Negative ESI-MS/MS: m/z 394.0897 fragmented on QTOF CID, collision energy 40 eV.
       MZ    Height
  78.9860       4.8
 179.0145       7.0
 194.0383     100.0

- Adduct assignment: [M+HCOO]-
- Possible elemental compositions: C15H21ClFNO3S (+0.1 ppm), C12H16FN3O8 (-1.8 ppm), C16H13F6NO (+3.9 ppm), C13H20FN3O3S2 (-4.3 ppm), C12H20Cl2F3N3O (-5.9 ppm); 98 CHNOPSFCl formulas within 10 ppm
- Composition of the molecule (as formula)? C15H21ClFNO3S
- Fragment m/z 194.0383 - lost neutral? C6H13FO4S
- Any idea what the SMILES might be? CC(CCS(C)(=O)=O)NC(=O)C(C)(C)c1ccc(Cl)cc1F
